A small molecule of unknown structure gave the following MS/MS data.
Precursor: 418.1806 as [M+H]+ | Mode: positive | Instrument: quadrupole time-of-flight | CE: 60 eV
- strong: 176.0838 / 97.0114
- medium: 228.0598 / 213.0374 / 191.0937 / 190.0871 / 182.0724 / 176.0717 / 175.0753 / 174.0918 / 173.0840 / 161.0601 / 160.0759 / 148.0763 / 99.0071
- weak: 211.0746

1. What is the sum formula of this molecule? C21H27N3O4S
2. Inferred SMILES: C(CC)NC(=O)NC(=O)CN1CCc2cc(OC)c(OC)cc2C1c1cccs1
